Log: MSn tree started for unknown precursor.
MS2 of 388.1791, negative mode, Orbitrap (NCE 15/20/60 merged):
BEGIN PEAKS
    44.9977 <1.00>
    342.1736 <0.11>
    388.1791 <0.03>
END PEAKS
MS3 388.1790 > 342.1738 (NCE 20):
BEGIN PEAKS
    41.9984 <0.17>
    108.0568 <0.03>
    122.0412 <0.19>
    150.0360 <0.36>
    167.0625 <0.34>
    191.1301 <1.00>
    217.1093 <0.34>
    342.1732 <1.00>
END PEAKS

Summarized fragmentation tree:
C19H23FN5O3- -(CH2O2)-> C18H21FN5O-
Precursor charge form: [M+HCOO]-. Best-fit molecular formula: C18H22FN5O. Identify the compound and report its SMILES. c1cc(N2CCCC(NC(=O)NCc3cccc(F)c3)C2)nnc1C. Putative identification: 1-[(3-fluorophenyl)methyl]-3-[1-(6-methylpyridazin-3-yl)piperidin-3-yl]urea.
